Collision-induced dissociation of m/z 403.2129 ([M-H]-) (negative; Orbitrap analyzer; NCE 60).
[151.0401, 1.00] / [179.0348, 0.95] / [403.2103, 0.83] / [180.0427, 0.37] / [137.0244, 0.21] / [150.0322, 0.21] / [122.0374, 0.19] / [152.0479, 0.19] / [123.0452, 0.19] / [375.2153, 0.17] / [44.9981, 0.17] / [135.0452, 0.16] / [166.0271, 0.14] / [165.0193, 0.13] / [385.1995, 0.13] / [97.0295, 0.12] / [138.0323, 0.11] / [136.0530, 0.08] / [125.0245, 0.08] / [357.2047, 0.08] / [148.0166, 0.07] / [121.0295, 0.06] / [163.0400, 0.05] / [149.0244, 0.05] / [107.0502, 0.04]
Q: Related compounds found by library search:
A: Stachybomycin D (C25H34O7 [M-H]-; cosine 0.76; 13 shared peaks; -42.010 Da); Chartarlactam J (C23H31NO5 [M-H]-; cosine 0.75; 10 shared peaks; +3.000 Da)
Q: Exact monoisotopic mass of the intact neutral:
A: 404.2199
Q: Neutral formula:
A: C23H32O6
Q: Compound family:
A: Organoheterocyclic compounds > Benzofurans
Q: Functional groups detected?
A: aldehyde; phenol; alcohol; benzene ring
Q: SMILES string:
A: CC1CCC2C(C)(C)C(O)C(O)CC2(C)C12Cc1c(O)cc(CO)c(C=O)c1O2
Q: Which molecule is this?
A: Mer NF5003B
Q: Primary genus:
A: Stachybotrys
